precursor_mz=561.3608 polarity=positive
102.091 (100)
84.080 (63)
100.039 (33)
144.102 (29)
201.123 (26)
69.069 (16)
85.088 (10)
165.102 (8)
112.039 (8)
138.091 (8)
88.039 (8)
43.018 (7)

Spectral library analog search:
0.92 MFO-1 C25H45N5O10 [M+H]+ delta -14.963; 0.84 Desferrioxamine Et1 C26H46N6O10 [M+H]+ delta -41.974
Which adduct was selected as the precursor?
[M+H]+
Formula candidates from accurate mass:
C25H48N6O8 (+0.3 ppm), C30H50F2O7 (+1.9 ppm), C29H53F5S2 (+4.7 ppm); 92 CHNOPSFCl formulas within 5 ppm
Molecular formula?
C25H48N6O8
What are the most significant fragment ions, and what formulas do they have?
201.123 C9H17N2O3+, 144.102 C7H14NO2+, 102.091 C5H12NO+, 100.039 C4H6NO2+, 84.080 C5H10N+
Calc. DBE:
5
Class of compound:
Carboxylic acids and derivatives / Carboxylic acid derivatives
Biosynthesis-based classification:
Fatty acids > Fatty amides > N-acyl amines
Deduced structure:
C(CCCNC(=O)CCC(=O)N(O)CCCCCNC(=O)CCC(=O)N(O)CCCCCN)CN(O)C(C)=O
Name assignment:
deferoxamine
Family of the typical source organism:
Streptomycetaceae
Instrument:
Orbitrap ID-X
Which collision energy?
NCE 60%
